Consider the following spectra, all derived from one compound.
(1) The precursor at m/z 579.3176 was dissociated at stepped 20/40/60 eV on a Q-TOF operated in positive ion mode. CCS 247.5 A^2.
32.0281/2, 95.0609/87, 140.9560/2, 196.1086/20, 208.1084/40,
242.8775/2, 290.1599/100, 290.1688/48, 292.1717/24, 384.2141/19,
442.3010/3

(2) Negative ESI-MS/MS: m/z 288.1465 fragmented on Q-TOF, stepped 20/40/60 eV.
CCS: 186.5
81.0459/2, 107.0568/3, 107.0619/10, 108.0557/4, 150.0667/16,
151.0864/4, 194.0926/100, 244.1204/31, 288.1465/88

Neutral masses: 289.1552 from 579.3176 as [2M+H]+; 289.1538 from 288.1465 as [M-H]-.
Q: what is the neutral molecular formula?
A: C14H19N5O2
Q: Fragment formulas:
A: from the [M-H]- precursor, 244.1204 C12H14N5O-, 194.0926 C9H12N3O2-, 151.0864 C8H11N2O-, 150.0667 C7H8N3O-, 107.0619 C6H7N2-
Q: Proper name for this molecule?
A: rac-(5R,7S)-5,7-dimethyl-N-[(3-methyl-1H-pyrazol-4-yl)methyl]-1H,4H,5H,7H-pyrano[3,4-c]pyrazole-3-carboxamide
Q: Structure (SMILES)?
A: Cc1n[nH]cc1CNC(=O)c1n[nH]c2c1CC(C)OC2C
